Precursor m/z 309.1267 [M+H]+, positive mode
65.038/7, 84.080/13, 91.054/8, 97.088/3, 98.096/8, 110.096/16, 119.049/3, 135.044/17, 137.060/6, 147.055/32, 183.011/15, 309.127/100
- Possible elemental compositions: C15H20N2O3S (-0.1 ppm), C15H18ClFN4 (-3.2 ppm), C12H18F2N2O5 (+3.4 ppm), C12H21FN2O4S (-3.8 ppm); 20 CHNOPSFCl formulas within 5 ppm
- So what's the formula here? C15H20N2O3S
- Which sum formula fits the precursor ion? C15H21N2O3S+
- Functional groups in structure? tertiary amine, sulfonamide, benzene ring, pyrrolidine
- In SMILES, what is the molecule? O=S(=O)(c1ccc2c(c1)CCO2)N1CC(N2CCCC2)C1
- Instrument: Orbitrap ID-X, MSn scans merged into one pseudo-MS2
- CE: merged NCE 15/20/40/45/60
